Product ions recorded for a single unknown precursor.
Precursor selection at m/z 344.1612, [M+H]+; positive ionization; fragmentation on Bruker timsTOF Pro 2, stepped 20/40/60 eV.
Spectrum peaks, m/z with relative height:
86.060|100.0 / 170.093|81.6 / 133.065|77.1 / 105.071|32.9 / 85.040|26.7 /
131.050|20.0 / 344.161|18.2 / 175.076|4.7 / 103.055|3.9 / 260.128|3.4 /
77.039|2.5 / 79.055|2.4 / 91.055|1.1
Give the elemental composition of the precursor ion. C18H22N3O4+. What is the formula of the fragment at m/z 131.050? C9H7O+. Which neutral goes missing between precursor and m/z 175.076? C7H11N3O2. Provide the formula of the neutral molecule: C18H21N3O4. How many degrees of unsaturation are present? 10. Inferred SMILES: Cc1nnc(C2COCCN2C(=O)CC2CCOc3ccccc32)o1.
